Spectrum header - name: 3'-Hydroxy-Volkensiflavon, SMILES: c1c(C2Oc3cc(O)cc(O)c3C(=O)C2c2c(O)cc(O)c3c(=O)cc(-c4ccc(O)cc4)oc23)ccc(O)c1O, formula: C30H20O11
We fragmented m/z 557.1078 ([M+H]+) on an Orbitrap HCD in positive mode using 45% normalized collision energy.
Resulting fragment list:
faint, 0-5%: 231.0656 [C13H11O4+]; 327.0504 [C17H11O7+]; 375.0870 [C22H15O6+]. moderate, 5-30%: 153.0184 [C7H5O4+]; 431.0768 [C24H15O8+]. intense, 30-100%: 403.0818 [C23H15O7+]; 405.0974 [C23H17O7+].
